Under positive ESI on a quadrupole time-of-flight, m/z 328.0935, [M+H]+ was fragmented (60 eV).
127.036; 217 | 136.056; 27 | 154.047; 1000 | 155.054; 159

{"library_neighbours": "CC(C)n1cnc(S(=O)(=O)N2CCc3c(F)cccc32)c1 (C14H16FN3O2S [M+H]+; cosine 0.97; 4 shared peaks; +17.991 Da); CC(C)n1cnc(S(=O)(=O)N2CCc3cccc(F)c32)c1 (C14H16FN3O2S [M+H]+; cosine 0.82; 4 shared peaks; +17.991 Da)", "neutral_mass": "327.0853", "formula": "C14H15F2N3O2S", "smiles": "CC(C)n1cnc(S(=O)(=O)N2CCc3c(F)cc(F)cc32)c1"}
